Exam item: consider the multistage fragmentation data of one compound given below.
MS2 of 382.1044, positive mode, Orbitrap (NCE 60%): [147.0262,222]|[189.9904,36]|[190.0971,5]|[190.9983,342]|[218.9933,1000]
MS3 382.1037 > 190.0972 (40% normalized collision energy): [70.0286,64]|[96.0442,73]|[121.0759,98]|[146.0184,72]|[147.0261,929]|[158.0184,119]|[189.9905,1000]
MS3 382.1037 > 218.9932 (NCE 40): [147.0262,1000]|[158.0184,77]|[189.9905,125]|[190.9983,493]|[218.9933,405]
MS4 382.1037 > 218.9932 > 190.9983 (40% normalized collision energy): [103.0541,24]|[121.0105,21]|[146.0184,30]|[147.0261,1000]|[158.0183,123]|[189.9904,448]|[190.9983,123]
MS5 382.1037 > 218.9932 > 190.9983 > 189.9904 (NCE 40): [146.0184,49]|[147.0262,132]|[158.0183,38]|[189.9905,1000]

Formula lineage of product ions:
C20H20N3OS2+ -(C10H8S2)-> C10H12N3O+
C20H20N3OS2+ -(C9H13N3)-> C11H7OS2+ -(CO)-> C10H7S2+ -(H)-> C10H6S2+
Name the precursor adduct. [M+H]+
Neutral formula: C20H19N3OS2
Assigned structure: O=C(c1cc2c(s1)-c1ccsc1CC2)N1CCN(c2ccccn2)CC1
